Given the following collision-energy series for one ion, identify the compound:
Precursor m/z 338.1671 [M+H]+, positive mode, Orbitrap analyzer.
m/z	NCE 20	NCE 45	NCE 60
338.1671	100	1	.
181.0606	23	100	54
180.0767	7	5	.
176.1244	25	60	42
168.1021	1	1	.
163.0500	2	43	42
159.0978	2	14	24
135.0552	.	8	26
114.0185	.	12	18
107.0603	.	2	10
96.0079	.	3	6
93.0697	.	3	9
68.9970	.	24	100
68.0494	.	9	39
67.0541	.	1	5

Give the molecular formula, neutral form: C17H21F2N3O2. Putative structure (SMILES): O=C(c1cnc(C2CC2)[nH]c1=O)N1C2CCC1CC(CC(F)F)C2.
